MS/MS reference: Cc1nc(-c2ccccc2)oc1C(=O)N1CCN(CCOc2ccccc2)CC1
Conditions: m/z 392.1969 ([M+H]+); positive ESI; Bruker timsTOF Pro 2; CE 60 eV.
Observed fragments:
peak;mz;rel_int %
1;158.060;7
2;130.065;100
3;104.050;18
4;77.039;3
Ion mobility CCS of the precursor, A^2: 206.8
